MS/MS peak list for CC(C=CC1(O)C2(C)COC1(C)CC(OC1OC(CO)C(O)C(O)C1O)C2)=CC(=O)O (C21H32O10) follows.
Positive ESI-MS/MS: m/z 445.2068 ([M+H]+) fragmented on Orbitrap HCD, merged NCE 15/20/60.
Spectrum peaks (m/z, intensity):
(265.143,100) C15H21O4+;(247.133,18) C15H19O3+;(147.080,5) C10H11O+;(105.070,5) C8H9+;(111.044,5) C6H7O2+;(119.085,4) C9H11+;(217.122,4) C14H17O2+;(131.085,4) C10H11+;(159.080,4) C11H11O+;(95.049,4) C6H7O+;(175.075,4) C11H11O2+;(235.133,3) C14H19O3+;(193.086,3) C11H13O3+;(133.065,3) C9H9O+;(159.117,3) C12H15+;(85.028,3) C4H5O2+;(145.101,3) C11H13+;(69.033,2) C4H5O+;(93.070,2) C7H9+;(123.080,2) C8H11O+
